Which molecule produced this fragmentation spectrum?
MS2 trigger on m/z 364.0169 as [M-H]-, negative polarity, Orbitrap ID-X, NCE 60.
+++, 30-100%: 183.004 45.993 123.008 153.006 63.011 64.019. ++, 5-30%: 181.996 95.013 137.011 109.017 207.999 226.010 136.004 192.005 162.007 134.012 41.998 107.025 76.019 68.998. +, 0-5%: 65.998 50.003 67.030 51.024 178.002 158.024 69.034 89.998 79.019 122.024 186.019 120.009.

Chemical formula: C12H7N5O9. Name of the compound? Nifursol. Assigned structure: O=C(NN=Cc1ccc([N+](=O)[O-])o1)c1cc([N+](=O)[O-])cc([N+](=O)[O-])c1O.
